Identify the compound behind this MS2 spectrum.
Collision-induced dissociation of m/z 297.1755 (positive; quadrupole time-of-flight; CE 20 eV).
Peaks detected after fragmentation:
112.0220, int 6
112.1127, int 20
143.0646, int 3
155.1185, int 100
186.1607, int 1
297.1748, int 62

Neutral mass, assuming [M+H]+: 297.1755 - 1.0073 = 296.1682 Da.
Candidates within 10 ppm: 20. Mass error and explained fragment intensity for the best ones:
C11H25FN4O2S 0.0 ppm, 95%
C12H29N2O2PS -1.7 ppm, 94%
C14H24N4OS +3.9 ppm, 100%
C11H22F2N4O3 +7.5 ppm, 93%
C11H20N8O2 -9.1 ppm, 93%
The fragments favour C14H24N4OS (+3.9 ppm; RDBE 5).
Explained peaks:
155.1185 C8H15N2O+, loss of C6H10N2S
112.1127 C7H14N+, loss of C7H11N3OS
112.0220 C5H6NS+, loss of C9H19N3O
Fragment-to-structure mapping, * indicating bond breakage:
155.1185 *C(=O)NC1CCCN(CC)C1
112.1127 *C1CCCN(CC)C1
112.0220 *Cc1cnc(C)s1
Answer: C14H24N4OS, CCN1CCCC(NC(=O)N(C)Cc2cnc(C)s2)C1
